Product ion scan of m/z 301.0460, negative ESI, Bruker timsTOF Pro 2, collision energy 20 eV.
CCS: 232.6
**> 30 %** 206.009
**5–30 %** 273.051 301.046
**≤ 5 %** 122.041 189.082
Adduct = [M-H]-
Candidate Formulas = C12H12F2N2O3S (-1.3 ppm), C8H19N2O4PS2 (+2.9 ppm), C18H10N2OS (+6.3 ppm); 64 CHNOPSFCl formulas within 10 ppm
Formula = C12H12F2N2O3S
Fragments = 273.051 C11H11F2N2O2S-; 206.009 C7H6F2NO2S-
Smiles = O=S(=O)(NCCc1cnoc1)c1ccc(C(F)F)cc1
